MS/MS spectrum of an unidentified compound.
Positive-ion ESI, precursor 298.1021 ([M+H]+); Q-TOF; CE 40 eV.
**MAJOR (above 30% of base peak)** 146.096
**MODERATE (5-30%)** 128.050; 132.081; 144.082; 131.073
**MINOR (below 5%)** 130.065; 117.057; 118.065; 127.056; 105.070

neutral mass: 297.0936
precursor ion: C16H16N3OS+
fragments: 146.096 C10H12N+; 132.081 C9H10N+; 128.050 C9H6N+
formula: C16H15N3OS
rdbe: 11
groups: aniline nitrogen; benzene ring; thiophene
name: 1-{1-[3-(thiophen-2-yl)-1,2,4-oxadiazol-5-yl]ethyl}-2,3-dihydro-1H-indole
smiles: CC(c1nc(-c2cccs2)no1)N1CCc2ccccc21
